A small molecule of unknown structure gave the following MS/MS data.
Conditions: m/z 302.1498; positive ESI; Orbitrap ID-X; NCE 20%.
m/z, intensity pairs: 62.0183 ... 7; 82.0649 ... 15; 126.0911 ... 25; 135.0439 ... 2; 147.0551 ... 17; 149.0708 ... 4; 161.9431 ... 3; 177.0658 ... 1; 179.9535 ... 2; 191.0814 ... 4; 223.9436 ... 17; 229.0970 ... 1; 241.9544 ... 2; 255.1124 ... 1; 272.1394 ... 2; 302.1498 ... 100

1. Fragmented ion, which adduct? [M+H]+
2. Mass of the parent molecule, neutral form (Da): 301.1426
3. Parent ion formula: C16H20N3O3+
4. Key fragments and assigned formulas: 191.0814 C10H11N2O2+, 149.0708 C8H9N2O+, 147.0551 C8H7N2O+, 82.0649 C5H8N+
5. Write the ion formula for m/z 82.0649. C5H8N+
6. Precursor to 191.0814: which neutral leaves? C6H9NO
7. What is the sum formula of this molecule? C16H19N3O3
8. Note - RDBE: 9
9. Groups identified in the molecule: secondary amine; benzene ring; piperidine
10. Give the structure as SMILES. C1(c2noc(CC3CCNCC3)n2)COc2ccccc2O1
